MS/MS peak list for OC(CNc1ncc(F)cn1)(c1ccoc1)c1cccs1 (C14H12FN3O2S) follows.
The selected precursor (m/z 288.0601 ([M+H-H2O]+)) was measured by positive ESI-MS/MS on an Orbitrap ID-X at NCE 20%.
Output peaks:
mass/charge;rel_int
147.0262;0.24
174.0372;0.43
175.0212;0.25
176.0619;0.05
260.0652;0.68
270.0497;0.17
271.0336;0.05
288.0602;1.00
